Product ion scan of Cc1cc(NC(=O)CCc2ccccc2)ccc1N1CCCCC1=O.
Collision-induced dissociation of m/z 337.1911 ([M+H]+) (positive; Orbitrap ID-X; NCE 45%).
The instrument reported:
s, 30-100% at m/z 106.065 [C7H8N+], 205.134 [C12H17N2O+], 337.192 [C21H25N2O2+].
m, 5-30% at m/z 91.054 [C7H7+], 105.069 [C8H9+], 319.181 [C21H23N2O+].
